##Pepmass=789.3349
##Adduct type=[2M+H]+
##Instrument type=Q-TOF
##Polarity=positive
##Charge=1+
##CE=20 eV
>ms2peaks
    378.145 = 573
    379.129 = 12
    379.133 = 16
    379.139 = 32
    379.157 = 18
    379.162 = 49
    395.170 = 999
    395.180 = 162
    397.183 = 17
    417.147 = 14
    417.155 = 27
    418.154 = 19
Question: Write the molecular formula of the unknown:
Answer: C21H22N4O4
Question: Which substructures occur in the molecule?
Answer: amide, benzene ring
Question: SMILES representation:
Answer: CC(=O)N1CCc2cc(C(=O)Nc3cccc(C(=O)N(C)CC(N)=O)c3)ccc21
Question: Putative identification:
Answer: 1-acetyl-N-{3-[(carbamoylmethyl)(methyl)carbamoyl]phenyl}-2,3-dihydro-1H-indole-5-carboxamide
